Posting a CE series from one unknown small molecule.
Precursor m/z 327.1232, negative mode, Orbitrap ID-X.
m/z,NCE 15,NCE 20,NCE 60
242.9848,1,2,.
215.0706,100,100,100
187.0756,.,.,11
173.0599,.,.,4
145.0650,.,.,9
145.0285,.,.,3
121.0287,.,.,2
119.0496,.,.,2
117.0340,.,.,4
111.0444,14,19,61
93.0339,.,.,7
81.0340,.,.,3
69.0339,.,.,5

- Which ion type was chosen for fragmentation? [M-H]-
- What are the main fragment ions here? 215.0706 C13H11O3-; 187.0756 C12H11O2-; 111.0444 C6H7O2-
- What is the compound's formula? C19H20O5
- What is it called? 2,2'-(4-Hydroxybenzylidene)bis(3-hydroxy-2-cyclohexene-1-one)
- Molecular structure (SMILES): O=C1CCCC(O)=C1C(C1=C(O)CCCC1=O)c1ccc(O)cc1
